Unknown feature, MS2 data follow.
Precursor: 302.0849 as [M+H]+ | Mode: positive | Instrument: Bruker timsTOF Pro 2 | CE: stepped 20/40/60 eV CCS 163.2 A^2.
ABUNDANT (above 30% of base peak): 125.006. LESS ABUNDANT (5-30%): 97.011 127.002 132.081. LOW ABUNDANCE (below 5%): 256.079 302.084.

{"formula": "C16H15NO3S", "rdbe": "10", "smiles": "c1ccc2c(c1)N(C(=O)c1ccc(C)s1)CCC2C(=O)O"}
